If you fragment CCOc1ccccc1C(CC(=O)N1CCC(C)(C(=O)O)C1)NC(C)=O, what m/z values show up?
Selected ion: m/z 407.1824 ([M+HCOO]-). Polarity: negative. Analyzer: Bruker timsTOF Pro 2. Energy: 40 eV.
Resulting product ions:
82.0307 6.1
128.0717 100.0
132.0649 7.4
230.1176 32.7
258.1527 22.5
278.2037 2.1
302.1438 20.1
302.1513 23.2
361.1814 8.1
